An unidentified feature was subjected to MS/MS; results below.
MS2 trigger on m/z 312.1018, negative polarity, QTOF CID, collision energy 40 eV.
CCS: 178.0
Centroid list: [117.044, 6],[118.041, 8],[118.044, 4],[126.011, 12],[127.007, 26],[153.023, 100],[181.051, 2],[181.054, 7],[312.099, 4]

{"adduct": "[M-H]-", "fragments": "181.054 C9H10ClN2-, 153.023 C7H6ClN2-, 127.007 C5H4ClN2-, 126.011 C6H5ClN-, 118.041 C6H4N3-", "formula": "C16H16ClN5", "smiles": "N#Cc1ccc(N2CCC(Nc3ccc(Cl)cn3)CC2)nc1"}
